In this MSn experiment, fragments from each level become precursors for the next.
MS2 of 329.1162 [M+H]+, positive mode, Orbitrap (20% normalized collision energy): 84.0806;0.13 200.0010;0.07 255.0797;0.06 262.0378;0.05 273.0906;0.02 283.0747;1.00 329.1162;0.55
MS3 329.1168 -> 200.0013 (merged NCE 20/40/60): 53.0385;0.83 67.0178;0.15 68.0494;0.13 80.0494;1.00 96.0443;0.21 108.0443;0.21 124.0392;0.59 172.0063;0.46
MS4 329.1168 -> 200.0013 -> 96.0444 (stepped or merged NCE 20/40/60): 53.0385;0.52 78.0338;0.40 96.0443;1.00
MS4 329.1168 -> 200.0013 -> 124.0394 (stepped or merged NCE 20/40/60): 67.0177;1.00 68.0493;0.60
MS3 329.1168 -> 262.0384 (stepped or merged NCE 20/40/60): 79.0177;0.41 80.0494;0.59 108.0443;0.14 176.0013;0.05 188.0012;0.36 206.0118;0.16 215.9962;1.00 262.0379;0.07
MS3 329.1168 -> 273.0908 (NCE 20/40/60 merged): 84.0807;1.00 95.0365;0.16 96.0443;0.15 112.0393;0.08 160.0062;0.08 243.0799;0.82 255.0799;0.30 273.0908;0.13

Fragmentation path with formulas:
C14H21N2O5S+ -(C7H15NO)-> C7H6NO4S+ -(C2O3S)-> C5H6NO+
C14H21N2O5S+ -(C7H15NO)-> C7H6NO4S+ -(CO2S)-> C6H6NO2+
C14H21N2O5S+ -(C3H4O)-> C11H17N2O4S+
FORMULA	C14H20N2O5S
SMILES	C1CCCCN1S(=O)(=O)c1ccc(=O)n(CC(=O)OCC)c1
NAME	ETHYL 2-[2-OXO-5-(PIPERIDINE-1-SULFONYL)-1,2-DIHYDROPYRIDIN-1-YL]ACETATE
